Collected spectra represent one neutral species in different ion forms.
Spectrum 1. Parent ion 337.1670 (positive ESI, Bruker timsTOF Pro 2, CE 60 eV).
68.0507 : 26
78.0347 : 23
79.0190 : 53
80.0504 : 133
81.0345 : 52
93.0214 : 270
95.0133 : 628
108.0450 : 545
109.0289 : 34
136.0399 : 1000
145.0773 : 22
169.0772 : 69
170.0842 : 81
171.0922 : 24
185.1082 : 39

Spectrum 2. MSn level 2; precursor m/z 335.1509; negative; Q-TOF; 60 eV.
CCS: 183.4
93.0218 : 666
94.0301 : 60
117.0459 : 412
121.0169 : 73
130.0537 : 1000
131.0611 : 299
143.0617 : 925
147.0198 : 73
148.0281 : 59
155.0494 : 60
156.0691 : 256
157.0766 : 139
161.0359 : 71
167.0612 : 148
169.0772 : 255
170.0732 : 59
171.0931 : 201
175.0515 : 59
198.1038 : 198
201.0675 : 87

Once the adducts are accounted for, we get 336.1597 from 337.1670 as [M+H]+, 336.1582 from 335.1509 as [M-H]-.
1. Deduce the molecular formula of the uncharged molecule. C19H20N4O2
2. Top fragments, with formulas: from the [M+H]+ precursor, 170.0842 C11H10N2+, 169.0772 C11H9N2+, 136.0399 C7H6NO2+, 108.0450 C6H6NO+, 80.0504 C5H6N+
3. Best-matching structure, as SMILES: c1nc(OC)ccc1C(=O)N1CCCC(c2nc3ccccc3[nH]2)C1
